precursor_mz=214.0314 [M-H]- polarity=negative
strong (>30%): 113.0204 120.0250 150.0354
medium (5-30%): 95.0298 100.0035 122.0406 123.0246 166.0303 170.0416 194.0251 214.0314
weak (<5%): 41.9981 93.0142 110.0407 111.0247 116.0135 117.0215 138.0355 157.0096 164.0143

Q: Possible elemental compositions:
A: C12H6FNO2 (+2.0 ppm), C7H9F4NS (-2.4 ppm), C6H12Cl2FN3 (-2.6 ppm), C5H14NO4PS (+2.6 ppm), C9H7F2NO3 (-3.4 ppm); 8 CHNOPSFCl formulas within 5 ppm
Q: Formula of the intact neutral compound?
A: C9H7F2NO3
Q: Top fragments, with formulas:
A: 194.0251 C9H5FNO3-, 170.0416 C8H6F2NO-, 166.0303 C8H5FNO2-, 150.0354 C8H5FNO-, 123.0246 C7H4FO-, 122.0406 C7H5FN-, 120.0250 C7H3FN-, 113.0204 C6H3F2-
Q: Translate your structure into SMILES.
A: c1c(F)ccc(C(=O)NCC(=O)O)c1F
Q: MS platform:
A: Orbitrap ID-X
Q: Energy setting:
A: 20% (normalized)
